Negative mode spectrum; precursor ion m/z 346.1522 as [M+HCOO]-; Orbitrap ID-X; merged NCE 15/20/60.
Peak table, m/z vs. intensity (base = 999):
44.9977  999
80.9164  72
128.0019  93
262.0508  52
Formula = C15H19N5O2
Rdbe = 9
Groups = nitrile, urea, pyrrolidine
Smiles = N#Cc1nccnc1OC1CCN(C(=O)NC2CCCC2)C1
